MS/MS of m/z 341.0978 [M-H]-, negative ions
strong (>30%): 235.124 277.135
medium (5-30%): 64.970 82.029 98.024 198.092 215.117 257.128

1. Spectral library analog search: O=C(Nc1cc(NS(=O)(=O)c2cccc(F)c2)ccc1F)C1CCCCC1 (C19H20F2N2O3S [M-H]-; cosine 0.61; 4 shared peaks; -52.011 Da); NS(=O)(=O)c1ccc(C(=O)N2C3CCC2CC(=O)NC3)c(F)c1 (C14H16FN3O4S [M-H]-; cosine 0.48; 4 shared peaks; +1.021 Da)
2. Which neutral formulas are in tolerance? C15H19FN2O4S (+0.4 ppm), C13H13F3N6O2 (-0.4 ppm), C11H18N8OS2 (+1.7 ppm), C10H20ClFN6O2S (+2.9 ppm); 43 CHNOPSFCl formulas within 5 ppm
3. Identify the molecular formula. C15H19FN2O4S
4. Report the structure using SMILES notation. CC(=O)NCC(=O)N1CCC(c2ccccc2F)S(=O)(=O)CC1
5. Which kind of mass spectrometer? Orbitrap ID-X
6. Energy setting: NCE 20%
